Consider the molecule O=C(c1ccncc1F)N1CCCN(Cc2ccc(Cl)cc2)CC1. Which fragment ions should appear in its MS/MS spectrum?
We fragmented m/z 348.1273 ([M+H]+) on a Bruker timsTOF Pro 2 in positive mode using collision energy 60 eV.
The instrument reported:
strong (>30%): 125.016
medium (5-30%): 89.039 99.000
weak (<5%): 124.020
